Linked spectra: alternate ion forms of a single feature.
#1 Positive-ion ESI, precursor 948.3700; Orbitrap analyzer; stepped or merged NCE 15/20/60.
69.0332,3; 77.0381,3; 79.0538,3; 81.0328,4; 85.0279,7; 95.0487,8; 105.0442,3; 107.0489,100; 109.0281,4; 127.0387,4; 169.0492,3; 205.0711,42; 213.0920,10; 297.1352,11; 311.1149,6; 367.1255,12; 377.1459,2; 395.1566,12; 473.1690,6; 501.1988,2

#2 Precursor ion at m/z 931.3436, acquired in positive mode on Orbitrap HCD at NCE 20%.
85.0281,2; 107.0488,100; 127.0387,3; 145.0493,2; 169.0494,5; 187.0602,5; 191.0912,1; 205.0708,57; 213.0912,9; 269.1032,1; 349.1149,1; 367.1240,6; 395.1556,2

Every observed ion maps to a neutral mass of 930.3362 from 948.3700 as [M+NH4]+; 930.3363 from 931.3436 as [M+H]+.
FORMULA	C42H58O23
FRAGMENTS	from the [M+NH4]+ precursor, 205.0711 C8H13O6+, 127.0387 C6H7O3+, 107.0489 C7H7O+, 85.0279 C4H5O2+, 81.0328 C5H5O+
SMILES	CC(=O)OCC1OC(OC(CC(=O)OCc2ccc(OC3OC(CO)C(O)C(O)C3O)cc2)(CC(C)C)C(=O)OCc2ccc(OC3OC(CO)C(O)C(O)C3O)cc2)C(O)C(O)C1O
NAME	Gymnoside III
